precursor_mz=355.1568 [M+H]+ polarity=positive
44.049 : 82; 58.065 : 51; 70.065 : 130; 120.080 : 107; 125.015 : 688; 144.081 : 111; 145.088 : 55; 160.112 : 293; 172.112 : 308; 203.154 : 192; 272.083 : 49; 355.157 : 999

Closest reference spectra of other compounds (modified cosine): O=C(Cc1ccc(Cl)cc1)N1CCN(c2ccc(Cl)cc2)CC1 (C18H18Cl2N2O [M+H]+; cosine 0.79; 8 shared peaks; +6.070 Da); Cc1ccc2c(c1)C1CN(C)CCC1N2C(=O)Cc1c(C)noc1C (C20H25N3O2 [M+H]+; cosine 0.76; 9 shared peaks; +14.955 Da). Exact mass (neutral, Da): 354.1499. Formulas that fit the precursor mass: C13H24ClF5N2O (-0.6 ppm), C21H23ClN2O (-1.0 ppm), C8H22ClF3N8O2 (-3.1 ppm), C14H20ClFN8 (+3.3 ppm); 34 CHNOPSFCl formulas within 5 ppm. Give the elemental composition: C21H23ClN2O. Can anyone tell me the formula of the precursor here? C21H24ClN2O+. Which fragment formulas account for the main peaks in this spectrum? 203.154 C13H19N2+, 172.112 C12H14N+, 160.112 C11H14N+, 125.015 C7H6Cl+, 70.065 C4H8N+. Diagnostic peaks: 125.015 = chlorobenzyl. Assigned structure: Cc1ccc2c(c1)C1CN(C)CCC1N2C(=O)Cc1ccc(Cl)cc1. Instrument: Orbitrap ID-X. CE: stepped or merged NCE 20/45/60.
